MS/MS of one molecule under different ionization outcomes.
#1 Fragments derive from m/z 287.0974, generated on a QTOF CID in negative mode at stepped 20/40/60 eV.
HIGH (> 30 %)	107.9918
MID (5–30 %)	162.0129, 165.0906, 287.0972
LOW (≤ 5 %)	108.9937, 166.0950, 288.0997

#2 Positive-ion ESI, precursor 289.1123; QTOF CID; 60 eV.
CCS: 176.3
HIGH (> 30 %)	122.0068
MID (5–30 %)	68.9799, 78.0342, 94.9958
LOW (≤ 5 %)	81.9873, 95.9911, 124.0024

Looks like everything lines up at 288.1047 from 287.0974 as [M-H]-, 288.1050 from 289.1123 as [M+H]+ neutral.
Determine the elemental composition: C14H16N4OS. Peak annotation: from the [M-H]- precursor, 165.0906 C8H11N3O-, 162.0129 C7H4N3S-, 107.9918 C5H2NS-. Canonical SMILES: N#Cc1csc(CNc2nnc(CC3CCCC3)o2)c1. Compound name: 5-({[5-(cyclopentylmethyl)-1,3,4-oxadiazol-2-yl]amino}methyl)thiophene-3-carbonitrile.
